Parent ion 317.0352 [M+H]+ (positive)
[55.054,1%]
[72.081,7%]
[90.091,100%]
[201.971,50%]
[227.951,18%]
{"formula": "C8H11F3N4O2S2", "fragments": "227.951 C4HF3N3OS2+, 201.971 C3H3F3N3S2+, 90.091 C4H12NO+", "smiles": "CC(CO)CNC(=O)Nc1nnc(SC(F)(F)F)s1", "instrument": "Orbitrap ID-X", "collision_energy": "NCE 20%"}
